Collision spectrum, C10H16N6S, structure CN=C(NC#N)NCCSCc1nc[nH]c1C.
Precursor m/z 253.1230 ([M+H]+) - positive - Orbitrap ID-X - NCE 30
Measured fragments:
# abundant, over 30%
95.0602 [C5H7N2+]; 117.0480 [C4H9N2S+]; 159.0701 [C5H11N4S+]
# less abundant, 5 to 30%
99.0663 [C3H7N4+]
# low abundance, up to 5%
57.0446 [C2H5N2+]; 103.0323; 128.0276 [C4H6N3S+]
